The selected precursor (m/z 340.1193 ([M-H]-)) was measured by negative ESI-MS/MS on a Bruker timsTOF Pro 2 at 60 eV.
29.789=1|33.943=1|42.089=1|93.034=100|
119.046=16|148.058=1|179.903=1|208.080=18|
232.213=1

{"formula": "C19H19NO5", "smiles": "O=C(O)C1CN(C(=O)c2ccc(COc3ccccc3)cc2)CCO1"}
